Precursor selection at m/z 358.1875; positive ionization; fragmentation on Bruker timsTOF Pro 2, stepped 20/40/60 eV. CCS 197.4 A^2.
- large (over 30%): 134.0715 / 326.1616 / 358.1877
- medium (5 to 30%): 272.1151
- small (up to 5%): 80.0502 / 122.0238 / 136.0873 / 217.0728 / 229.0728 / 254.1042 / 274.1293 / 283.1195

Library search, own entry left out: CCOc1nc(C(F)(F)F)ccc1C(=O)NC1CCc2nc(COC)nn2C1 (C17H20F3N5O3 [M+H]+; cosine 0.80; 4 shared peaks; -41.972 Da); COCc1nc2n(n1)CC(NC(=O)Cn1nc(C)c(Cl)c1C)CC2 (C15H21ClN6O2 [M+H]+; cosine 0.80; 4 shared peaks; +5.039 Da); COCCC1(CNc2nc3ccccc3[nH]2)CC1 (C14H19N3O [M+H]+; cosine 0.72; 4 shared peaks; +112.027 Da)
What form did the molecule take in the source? [M+H]+
Which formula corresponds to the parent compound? C18H23N5O3
What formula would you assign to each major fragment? 326.1616 C17H20N5O2+; 274.1293 C13H16N5O2+; 272.1151 C13H14N5O2+; 136.0873 C7H10N3+; 134.0715 C7H8N3+
Tentative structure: COCc1nc2n(n1)CC(NC(=O)c1ccnc(OC3CCC3)c1)CC2
